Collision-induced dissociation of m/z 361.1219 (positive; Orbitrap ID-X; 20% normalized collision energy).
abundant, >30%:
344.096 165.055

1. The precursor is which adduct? [M+H]+
2. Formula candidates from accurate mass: C18H20N2O4S (+0.7 ppm), C11H26ClN4O3PS (-1.5 ppm), C12H23Cl2FN4O3 (+4.2 ppm); 55 CHNOPSFCl formulas within 5 ppm
3. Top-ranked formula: C18H20N2O4S
4. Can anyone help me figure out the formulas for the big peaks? 344.096 C18H18NO4S+; 165.055 C9H9O3+
5. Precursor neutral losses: H3N (ammonia) to 344.096
6. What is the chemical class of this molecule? Benzene and substituted derivatives / Methoxybenzenes
7. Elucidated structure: COc1ccc(C(=O)Nc2sc3c(c2C(N)=O)CCCC3)cc1OC
